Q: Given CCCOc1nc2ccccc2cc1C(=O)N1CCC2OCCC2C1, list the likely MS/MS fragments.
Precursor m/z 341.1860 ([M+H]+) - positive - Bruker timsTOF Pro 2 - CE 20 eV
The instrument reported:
- +++ above 30% of base peak: 299.1395 [C17H19N2O3+] 214.0867 [C13H12NO2+] 341.1866 [C20H25N2O3+]
- ++ 5-30%: 172.0400 [C10H6NO2+] 201.0668 [C11H9N2O2+]
Ion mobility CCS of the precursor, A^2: 183.6
